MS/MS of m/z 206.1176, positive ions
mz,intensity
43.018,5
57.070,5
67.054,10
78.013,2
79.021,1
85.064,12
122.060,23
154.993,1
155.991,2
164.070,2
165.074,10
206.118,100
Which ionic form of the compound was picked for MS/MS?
[M+H-H2O]+
Best-fit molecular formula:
C12H17NO3
Product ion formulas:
122.060 C7H8NO+; 85.064 C5H9O+; 67.054 C5H7+; 57.070 C4H9+; 43.018 C2H3O+
Which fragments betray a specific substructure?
57.070 = butyl cation
Elucidated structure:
Cc1cc(C(=O)O)c(C)n1C1CCCOC1
Which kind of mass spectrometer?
Orbitrap ID-X
CE:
20% (normalized)
